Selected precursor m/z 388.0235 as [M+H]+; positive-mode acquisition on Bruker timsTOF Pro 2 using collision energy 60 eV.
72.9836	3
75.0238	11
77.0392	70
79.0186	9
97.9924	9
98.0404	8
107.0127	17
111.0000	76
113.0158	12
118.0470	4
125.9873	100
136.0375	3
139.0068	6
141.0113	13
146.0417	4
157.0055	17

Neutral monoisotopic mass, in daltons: 387.0155
Based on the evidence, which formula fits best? C13H13ClF3NO5S
Which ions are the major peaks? 146.0417 C6H6F2NO+, 136.0375 C5H5F3N+, 118.0470 C5H6F2N+, 111.0000 C6H4Cl+
Give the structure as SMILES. COc1ccc(S(=O)(=O)N2CCC(C(=O)O)(C(F)(F)F)C2)cc1Cl
